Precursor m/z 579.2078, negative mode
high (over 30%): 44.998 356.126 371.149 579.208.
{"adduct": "[M+HCOO]-", "neutral_mass": "534.2101", "candidate_formulas": "C27H34O11 (-1.0 ppm), C29H37ClFO4P (-1.1 ppm), C24H34F3N2O6P (-2.0 ppm); 215 CHNOPSFCl formulas within 5 ppm", "formula": "C27H34O11", "fragments": "371.149 C21H23O6-, 356.126 C20H20O6-, 44.998 CHO2-", "rdbe": "11", "class": "Lignans, neolignans and related compounds > Lignan glycosides", "groups": "alcohol; methoxy; glycoside; benzene ring", "smiles": "COc1ccc(C2OCC3C(c4ccc(OC5OC(CO)C(O)C(O)C5O)c(OC)c4)OCC23)cc1OC", "name": "Phillyrin", "reported_from": "Forsythia suspensa, Phillyrea latifolia, among others", "instrument": "Orbitrap ID-X", "collision_energy": "NCE 15/20/60 merged"}
